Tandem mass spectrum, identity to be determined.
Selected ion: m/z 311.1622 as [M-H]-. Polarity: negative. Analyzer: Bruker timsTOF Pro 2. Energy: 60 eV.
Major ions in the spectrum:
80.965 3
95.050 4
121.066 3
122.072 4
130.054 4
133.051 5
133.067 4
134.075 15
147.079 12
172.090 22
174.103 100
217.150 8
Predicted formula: C16H20N6O. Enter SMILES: O=C(c1cc[nH]n1)N1CC(c2nc(C3CC3)n[nH]2)C(C2CC2)C1. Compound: 3-cyclopropyl-5-[(3R,4R)-4-cyclopropyl-1-(1H-pyrazole-3-carbonyl)pyrrolidin-3-yl]-1H-1,2,4-triazole.
